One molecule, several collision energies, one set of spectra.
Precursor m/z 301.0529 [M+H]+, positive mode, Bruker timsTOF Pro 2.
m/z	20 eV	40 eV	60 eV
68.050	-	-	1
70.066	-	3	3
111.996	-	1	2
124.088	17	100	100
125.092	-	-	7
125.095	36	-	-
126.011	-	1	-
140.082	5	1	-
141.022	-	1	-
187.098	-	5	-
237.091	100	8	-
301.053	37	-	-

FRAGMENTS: 124.088 C6H10N3+
FORMULA: C11H13ClN4O2S
SMILES: CCc1nnc(CS(=O)(=O)c2ncccc2Cl)n1C
